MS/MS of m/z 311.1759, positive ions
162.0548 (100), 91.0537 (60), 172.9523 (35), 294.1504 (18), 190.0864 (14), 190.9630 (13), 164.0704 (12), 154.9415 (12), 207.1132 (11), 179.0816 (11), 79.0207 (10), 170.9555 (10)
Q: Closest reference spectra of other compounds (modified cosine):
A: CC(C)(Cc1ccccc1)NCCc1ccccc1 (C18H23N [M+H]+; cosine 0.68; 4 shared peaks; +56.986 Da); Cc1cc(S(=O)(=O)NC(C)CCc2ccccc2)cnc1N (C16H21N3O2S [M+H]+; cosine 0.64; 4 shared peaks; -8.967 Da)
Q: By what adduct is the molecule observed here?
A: [M+H-H2O]+
Q: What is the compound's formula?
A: C19H24N2O3
Q: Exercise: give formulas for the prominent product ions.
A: 294.1504 C19H20NO2+, 190.0864 C11H12NO2+, 164.0704 C9H10NO2+, 162.0548 C9H8NO2+, 91.0537 C7H7+
Q: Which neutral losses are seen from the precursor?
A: H3N (ammonia) to 294.1504
Q: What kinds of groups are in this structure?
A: amide, phenol, alcohol, secondary amine, benzene ring
Q: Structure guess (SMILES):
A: CC(CCc1ccccc1)NCC(O)c1ccc(O)c(C(N)=O)c1
Q: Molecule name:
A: labetalol
Q: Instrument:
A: Orbitrap ID-X
Q: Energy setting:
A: NCE 30
